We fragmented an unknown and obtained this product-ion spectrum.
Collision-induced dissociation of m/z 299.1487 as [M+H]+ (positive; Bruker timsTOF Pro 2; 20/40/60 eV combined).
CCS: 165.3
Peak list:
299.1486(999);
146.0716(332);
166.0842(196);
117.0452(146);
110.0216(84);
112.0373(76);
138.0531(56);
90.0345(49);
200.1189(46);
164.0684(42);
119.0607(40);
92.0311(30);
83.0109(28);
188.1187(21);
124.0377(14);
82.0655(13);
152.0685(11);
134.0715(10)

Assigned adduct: [M+H]+. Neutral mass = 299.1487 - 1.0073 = 298.1414 Da.
Note: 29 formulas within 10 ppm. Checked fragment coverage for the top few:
C9H15FN10O 0.0 ppm, 94%
C14H17F3N4 +3.0 ppm, 99%
C12H14N10 +3.8 ppm, 94%
Unlike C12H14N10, C14H17F3N4 can explain m/z 92.0311, namely as C3H4F2N+.
On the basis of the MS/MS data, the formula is C14H17F3N4 (+3.0 ppm; 7 rings and double bonds).
Interpretation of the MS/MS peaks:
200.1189 C12H14N3+, loss of C2H4F3N
166.0842 C7H11F3N+, loss of C7H7N3
164.0684 C7H9F3N+, loss of C7H9N3
146.0716 C8H8N3+, loss of C6H10F3N
138.0531 C5H7F3N+, loss of C9H11N3
117.0452 C7H5N2+, loss of C7H13F3N2
112.0373 C3H5F3N+, loss of C11H13N3
110.0216 C3H3F3N+, loss of C11H15N3
90.0345 C6H4N+, loss of C8H14F3N3
Substructures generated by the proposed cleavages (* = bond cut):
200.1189 *CCC(C*)CNc1ccc(C#N)c(C)n1
166.0842 *CC1CCN(CC(F)(F)F)C1
164.0684 *CC1CCN(CC(F)(F)F)C1
146.0716 *CNc1ccc(C#N)c(C)n1
Answer: C14H17F3N4, C(F)(F)(F)CN1CCC(CNc2ccc(C#N)c(C)n2)C1
Stereochemistry: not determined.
